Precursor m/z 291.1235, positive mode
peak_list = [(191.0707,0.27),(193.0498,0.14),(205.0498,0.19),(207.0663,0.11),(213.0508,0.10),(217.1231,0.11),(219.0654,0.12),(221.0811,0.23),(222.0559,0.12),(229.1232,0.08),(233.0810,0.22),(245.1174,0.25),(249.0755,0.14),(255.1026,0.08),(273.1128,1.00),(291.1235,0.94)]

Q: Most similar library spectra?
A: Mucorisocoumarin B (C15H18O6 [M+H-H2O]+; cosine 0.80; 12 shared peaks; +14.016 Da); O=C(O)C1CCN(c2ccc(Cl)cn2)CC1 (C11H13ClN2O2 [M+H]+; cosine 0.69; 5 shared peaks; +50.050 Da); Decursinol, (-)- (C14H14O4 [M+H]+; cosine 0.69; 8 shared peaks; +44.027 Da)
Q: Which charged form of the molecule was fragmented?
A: [M+H-H2O]+
Q: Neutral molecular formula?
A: C16H20O6
Q: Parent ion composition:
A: C16H19O5+
Q: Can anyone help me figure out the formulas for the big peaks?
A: 273.1128 C16H17O4+; 249.0755 C13H13O5+; 245.1174 C15H17O3+; 233.0810 C13H13O4+; 221.0811 C12H13O4+; 205.0498 C11H9O4+; 193.0498 C10H9O4+; 191.0707 C11H11O3+
Q: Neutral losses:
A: H2O (water) to 273.1128
Q: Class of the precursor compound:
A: Isocoumarins and derivatives
Q: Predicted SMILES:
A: C(C)(O)CC(O)Cc1cc2cc(OC)cc(OC)c2c(=O)o1
Q: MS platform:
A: Orbitrap ID-X
Q: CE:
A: 20% (normalized)
